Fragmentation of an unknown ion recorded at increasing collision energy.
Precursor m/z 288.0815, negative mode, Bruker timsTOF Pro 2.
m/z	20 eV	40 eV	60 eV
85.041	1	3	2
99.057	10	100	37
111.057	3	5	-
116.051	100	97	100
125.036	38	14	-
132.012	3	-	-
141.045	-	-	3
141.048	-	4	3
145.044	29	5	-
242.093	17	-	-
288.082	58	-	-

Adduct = [M-H]-
Fragments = 242.093 C13H12N3O2-; 145.044 C5H9N2OS-; 125.036 C5H5N2O2-; 116.051 C8H6N-; 99.057 C4H7N2O-
Formula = C14H15N3O2S
Smiles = CNC(=O)C1CSCN1C(=O)c1c[nH]c2ccccc12
Name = 3-(1H-indole-3-carbonyl)-N-methyl-1,3-thiazolidine-4-carboxamide
